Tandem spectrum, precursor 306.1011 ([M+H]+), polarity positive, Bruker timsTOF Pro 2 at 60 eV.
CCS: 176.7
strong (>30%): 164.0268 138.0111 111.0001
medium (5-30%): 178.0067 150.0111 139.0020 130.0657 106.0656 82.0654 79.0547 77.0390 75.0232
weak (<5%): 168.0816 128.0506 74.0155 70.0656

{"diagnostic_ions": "77.0390 = phenyl, 70.0656 = pyrrolinium (proline/pyrrolidine immonium)", "formula": "C15H16ClN3O2", "groups": "amide; tertiary amine; benzene ring; pyrrolidine; aryl chloride", "smiles": "NC(=O)C1CCCN1Cc1cc(-c2ccc(Cl)cc2)no1"}
